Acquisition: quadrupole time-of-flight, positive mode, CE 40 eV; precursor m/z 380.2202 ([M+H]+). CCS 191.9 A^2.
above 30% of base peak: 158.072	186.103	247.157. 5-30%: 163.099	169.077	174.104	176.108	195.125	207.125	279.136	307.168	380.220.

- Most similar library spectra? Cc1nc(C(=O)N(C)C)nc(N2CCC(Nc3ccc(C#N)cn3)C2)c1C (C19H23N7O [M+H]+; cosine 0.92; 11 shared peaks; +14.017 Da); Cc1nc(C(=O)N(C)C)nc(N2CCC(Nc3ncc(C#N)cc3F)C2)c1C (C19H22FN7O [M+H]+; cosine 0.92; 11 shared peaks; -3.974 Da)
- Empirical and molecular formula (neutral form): C20H25N7O
- Annotate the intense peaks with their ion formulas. 247.157 C13H19N4O+, 186.103 C11H12N3+, 158.072 C9H8N3+
- Give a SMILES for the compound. Cc1ccc(C#N)c(NC2CCN(c3nc(C(=O)N(C)C)nc(C)c3C)C2)n1
